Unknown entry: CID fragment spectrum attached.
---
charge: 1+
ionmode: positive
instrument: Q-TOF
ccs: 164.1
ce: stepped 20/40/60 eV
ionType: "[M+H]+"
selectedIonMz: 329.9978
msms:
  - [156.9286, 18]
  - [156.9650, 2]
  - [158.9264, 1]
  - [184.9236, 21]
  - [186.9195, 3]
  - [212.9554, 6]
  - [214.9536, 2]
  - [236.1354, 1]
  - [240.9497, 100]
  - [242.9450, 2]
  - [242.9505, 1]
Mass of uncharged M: 328.9899. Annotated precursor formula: C12H13BrNO5+. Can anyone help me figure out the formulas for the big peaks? 240.9497 C9H6BrO3+; 212.9554 C8H6BrO2+; 184.9236 C6H2BrO2+; 156.9286 C5H2BrO+. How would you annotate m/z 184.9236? C6H2BrO2+. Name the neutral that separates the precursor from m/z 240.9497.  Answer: C3H7NO2. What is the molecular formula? C12H12BrNO5. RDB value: 7. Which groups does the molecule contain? carboxylic acid; amide; benzene ring; aryl bromide. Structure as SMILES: O=C(O)C(C)NC(=O)c1cc(Br)c2c(c1)OCCO2. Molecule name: (2S)-2-[(8-bromo-2,3-dihydro-1,4-benzodioxin-6-yl)formamido]propanoic acid.
